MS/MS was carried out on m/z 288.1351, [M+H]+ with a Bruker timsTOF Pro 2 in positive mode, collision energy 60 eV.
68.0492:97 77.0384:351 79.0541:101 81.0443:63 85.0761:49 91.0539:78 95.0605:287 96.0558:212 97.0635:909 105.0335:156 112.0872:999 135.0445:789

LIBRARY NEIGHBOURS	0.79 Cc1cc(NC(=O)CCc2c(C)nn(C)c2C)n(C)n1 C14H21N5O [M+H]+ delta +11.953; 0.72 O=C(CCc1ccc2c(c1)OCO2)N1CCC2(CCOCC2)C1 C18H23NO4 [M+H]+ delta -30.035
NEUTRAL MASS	287.1270
CANDIDATE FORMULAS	C9H23Cl2N5O (-0.5 ppm), C15H17N3O3 (+2.9 ppm), C13H14FN7 (-5.7 ppm), C10H18ClN7O (+5.9 ppm), C8H22FN5OS2 (+9.9 ppm); 28 CHNOPSFCl formulas within 10 ppm
FORMULA	C15H17N3O3
FRAGMENTS	135.0445 C8H7O2+, 112.0872 C5H10N3+, 77.0384 C6H5+
DIAGNOSTIC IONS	135.0445 = methylenedioxybenzyl or methoxybenzoyl; 91.0539 = benzyl/tropylium; 77.0384 = phenyl
SMILES	Cc1cc(NC(=O)CCc2ccc3c(c2)OCO3)n(C)n1
